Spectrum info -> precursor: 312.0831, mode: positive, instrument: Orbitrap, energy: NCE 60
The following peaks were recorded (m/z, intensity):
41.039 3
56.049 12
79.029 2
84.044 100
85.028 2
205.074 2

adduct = [M+H]+
formula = C12H13N3O7
smiles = C(=O)(O)C(N)CCC(=O)Nc1ccc([N+](=O)[O-])c(C(=O)O)c1
